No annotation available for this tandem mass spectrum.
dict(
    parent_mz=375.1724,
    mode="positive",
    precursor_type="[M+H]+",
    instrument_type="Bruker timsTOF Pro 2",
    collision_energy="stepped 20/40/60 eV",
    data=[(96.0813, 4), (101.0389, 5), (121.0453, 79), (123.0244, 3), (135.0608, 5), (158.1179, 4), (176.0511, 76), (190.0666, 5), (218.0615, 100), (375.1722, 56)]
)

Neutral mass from [M+H]+: 375.1724 - 1.0073 = 374.1651 Da.
Q: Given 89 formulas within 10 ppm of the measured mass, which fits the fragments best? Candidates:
C13H23FN8O2S +0.7 ppm, 64%
C11H25F2N6O4P +2.2 ppm, 65%
C20H23FN2O4 +2.5 ppm, 100%
The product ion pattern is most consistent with C20H23FN2O4 (mass error +2.5 ppm, RDBE 10).
Sub-formulas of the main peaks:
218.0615 C12H9FNO2+, loss of C8H15NO2
190.0666 C11H9FNO+, loss of C9H15NO3
176.0511 C10H7FNO+, loss of C10H17NO3
158.1179 C8H16NO2+, loss of C12H8FNO2
96.0813 C6H10N+, loss of C14H14FNO4
Identified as O=C(O)CCC1CCCN(C(=O)CCc2ncc(-c3ccc(F)cc3)o2)C1 (molecular formula C20H23FN2O4).
